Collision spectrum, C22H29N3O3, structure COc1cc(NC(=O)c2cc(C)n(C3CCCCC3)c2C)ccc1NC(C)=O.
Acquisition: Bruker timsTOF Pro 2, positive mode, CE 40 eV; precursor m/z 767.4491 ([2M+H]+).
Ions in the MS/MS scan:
178.1591:14
204.1384:7
384.2296:100
CCS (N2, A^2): 288.4
